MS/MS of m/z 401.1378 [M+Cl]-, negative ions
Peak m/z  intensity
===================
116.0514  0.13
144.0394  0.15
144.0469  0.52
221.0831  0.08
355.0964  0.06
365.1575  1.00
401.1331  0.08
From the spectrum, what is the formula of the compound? C20H22N4O3
Major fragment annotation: 365.1575 C20H21N4O3-
What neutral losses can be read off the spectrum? ClH (hydrogen chloride) to 365.1575
What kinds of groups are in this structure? amide, benzene ring, pyridine, imidazole
Which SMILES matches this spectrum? n1cc(OC(C)C(=O)NC2CCOC2c2nccn2C)cc2ccccc12
Instrument: Bruker timsTOF Pro 2
Collision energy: stepped 20/40/60 eV
CCS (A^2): 197.2
